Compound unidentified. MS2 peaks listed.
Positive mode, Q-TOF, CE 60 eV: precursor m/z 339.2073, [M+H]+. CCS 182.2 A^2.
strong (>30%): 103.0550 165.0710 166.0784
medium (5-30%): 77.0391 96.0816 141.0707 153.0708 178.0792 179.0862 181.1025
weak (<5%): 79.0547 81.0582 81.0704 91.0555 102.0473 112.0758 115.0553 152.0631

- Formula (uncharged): C21H26N2O2
- Enter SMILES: NC(=O)CC1(O)CCCN(CC(c2ccccc2)c2ccccc2)C1
- Name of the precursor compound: 2-[1-(2,2-diphenylethyl)-3-hydroxypiperidin-3-yl]acetamide
